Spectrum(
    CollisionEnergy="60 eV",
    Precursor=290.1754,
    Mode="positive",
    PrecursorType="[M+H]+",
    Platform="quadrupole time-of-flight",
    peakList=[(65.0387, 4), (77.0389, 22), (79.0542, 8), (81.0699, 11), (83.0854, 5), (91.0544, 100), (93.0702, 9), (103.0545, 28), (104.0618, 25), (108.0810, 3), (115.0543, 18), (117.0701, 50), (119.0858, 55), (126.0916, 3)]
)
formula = C17H23NO3
rdbe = 7
smiles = Cc1ccccc1C(C)NC(=O)C1CCCC(C(=O)O)C1
